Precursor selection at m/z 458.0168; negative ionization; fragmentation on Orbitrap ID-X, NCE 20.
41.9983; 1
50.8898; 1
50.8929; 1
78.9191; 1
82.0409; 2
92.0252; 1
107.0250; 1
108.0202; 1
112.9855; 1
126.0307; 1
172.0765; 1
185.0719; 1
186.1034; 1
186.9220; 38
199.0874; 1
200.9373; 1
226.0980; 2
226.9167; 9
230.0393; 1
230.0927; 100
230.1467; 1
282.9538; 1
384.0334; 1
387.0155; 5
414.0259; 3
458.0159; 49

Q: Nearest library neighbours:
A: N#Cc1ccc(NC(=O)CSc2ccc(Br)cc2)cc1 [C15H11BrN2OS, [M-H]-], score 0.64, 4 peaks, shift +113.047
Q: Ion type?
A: [M-H]-
Q: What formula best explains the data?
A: C20H18BrN3O3S
Q: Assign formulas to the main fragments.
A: 230.0927 C12H12N3O2-, 226.9167 C8H4BrOS-, 186.9220 C6H4BrS-
Q: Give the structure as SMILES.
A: O=C(CSc1ccc(Br)cc1)Nc1cn(CCc2ccccc2)nc1C(=O)O
